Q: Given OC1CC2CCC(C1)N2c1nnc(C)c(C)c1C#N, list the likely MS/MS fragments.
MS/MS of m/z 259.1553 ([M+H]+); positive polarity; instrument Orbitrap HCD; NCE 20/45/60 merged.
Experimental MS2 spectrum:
259.155 ... 1.000
215.129 ... 0.075
175.098 ... 0.090
173.083 ... 0.029
161.082 ... 0.024
149.082 ... 0.350
105.045 ... 0.022
95.049 ... 0.076
93.070 ... 0.121
91.054 ... 0.118
77.038 ... 0.031
67.054 ... 0.098
55.054 ... 0.027
